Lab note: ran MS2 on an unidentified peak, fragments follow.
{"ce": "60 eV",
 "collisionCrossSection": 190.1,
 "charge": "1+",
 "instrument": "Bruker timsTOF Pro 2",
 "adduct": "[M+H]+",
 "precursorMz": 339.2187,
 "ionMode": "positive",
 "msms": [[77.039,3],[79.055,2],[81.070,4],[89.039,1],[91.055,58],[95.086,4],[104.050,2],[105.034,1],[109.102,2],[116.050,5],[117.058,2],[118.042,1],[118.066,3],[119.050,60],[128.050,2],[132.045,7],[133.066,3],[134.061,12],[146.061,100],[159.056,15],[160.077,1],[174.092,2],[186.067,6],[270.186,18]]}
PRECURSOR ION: C20H27N4O+
FORMULA: C20H26N4O
GROUPS: amide, benzene ring, piperidine
NAME: 3-{2-[(1H-1,2,4-triazol-1-yl)methyl]benzoyl}-3-azaspiro[5.5]undecane
SMILES: c1cccc(Cn2cncn2)c1C(=O)N1CCC2(CCCCC2)CC1
